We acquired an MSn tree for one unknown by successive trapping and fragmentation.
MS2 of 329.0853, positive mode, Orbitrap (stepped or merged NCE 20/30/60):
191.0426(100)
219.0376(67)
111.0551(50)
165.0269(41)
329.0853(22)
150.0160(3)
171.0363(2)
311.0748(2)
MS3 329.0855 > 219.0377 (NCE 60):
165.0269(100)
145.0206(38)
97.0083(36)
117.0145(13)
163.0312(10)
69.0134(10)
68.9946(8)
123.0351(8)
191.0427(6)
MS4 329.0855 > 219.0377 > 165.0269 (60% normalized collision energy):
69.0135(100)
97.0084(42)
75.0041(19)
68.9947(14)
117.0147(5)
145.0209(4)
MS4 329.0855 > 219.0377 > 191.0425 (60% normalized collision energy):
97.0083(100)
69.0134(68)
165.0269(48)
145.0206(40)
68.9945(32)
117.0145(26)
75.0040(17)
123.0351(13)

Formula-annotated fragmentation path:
C13H12F3N4O3+ -(C5H6N2O)-> C8H6F3N2O2+ -(C3H2O)-> C5H4F3N2O+
C13H12F3N4O3+ -(C5H6N2O)-> C8H6F3N2O2+ -(CO)-> C7H6F3N2O+
Name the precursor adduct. [M+H]+
What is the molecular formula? C13H11F3N4O3
Write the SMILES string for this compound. CC(C(=O)Nc1ncccc1O)n1nc(C(F)(F)F)ccc1=O
